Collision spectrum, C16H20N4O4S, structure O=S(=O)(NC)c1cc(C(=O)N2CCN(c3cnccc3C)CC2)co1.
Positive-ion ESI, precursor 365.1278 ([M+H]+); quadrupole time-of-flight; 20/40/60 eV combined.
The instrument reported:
above 30% of base peak: 188.0019 [C6H6NO4S+] 365.1290 [C16H21N4O4S+]
5-30%: 83.0136 121.0765 [C7H9N2+]
below 5%: 96.0448 [C5H6NO+] 135.0922 [C8H11N2+] 176.1191 [C10H14N3+] 257.0596 [C10H13N2O4S+]
CCS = 173.6
